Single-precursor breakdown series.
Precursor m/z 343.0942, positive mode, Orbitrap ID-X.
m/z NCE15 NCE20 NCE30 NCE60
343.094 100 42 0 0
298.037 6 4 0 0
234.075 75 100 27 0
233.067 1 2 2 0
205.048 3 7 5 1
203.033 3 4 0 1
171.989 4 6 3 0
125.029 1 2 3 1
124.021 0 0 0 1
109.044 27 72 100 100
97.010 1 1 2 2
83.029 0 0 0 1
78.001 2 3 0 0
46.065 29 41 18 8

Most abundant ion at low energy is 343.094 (C15H20FN2O2S2+); at high energy it is 109.044 (C7H6F+).
Question: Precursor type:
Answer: [M+H]+
Question: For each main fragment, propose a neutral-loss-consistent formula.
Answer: 109.044 C7H6F+, 46.065 C2H8N+
Question: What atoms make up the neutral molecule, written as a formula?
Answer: C15H19FN2O2S2
Question: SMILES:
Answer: c1cscc1C(CNS(=O)(=O)Cc1ccc(F)cc1)N(C)C
